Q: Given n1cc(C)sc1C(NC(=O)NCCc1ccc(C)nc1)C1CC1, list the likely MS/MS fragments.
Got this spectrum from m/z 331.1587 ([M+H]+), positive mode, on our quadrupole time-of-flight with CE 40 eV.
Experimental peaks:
{112.0220:5 [C5H6NS+],118.0656:3 [C8H8N+],119.0730:3 [C8H9N+],120.0806:3 [C8H10N+],137.0300:24 [C7H7NS+],137.1079:2 [C8H13N2+],150.0380:38 [C8H8NS+],152.0537:100 [C8H10NS+],163.0871:7 [C9H11N2O+]}
